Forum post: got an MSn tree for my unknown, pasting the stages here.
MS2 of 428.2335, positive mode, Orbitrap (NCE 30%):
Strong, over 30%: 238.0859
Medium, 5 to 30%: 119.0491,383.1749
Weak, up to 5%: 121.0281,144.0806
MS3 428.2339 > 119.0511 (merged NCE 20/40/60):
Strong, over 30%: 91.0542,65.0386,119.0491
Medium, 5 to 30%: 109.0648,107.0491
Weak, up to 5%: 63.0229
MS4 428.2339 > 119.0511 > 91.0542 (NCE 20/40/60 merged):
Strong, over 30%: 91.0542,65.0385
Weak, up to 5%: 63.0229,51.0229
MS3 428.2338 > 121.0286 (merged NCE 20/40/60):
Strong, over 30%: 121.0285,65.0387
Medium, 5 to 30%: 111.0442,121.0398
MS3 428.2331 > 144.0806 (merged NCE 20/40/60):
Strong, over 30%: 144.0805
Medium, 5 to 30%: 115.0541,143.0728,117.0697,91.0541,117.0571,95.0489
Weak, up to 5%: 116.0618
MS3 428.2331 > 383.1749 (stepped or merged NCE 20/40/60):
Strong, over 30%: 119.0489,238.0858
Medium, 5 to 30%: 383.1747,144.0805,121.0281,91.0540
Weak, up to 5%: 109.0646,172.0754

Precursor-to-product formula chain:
C27H30N3O2+ -(C17H20N2O2)-> C10H10N+
C27H30N3O2+ -(C2H7N)-> C25H23N2O2+
{"adduct": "[M+H]+", "formula": "C27H29N3O2", "smiles": "Cc1ccccc1C(=O)Nc1ccc(C(=O)N2CCCC(N(C)C)c3ccccc32)cc1", "name": "Mozavaptan"}
